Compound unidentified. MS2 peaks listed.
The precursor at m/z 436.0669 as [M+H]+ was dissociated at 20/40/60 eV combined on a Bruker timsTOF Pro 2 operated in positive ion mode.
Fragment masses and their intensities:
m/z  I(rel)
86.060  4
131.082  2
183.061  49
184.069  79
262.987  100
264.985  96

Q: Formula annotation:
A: C19H19BrFN3O3
Q: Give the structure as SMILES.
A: NC(=O)C1CN(C(=O)NC(c2ccccc2)c2ccc(Br)cc2F)CCO1
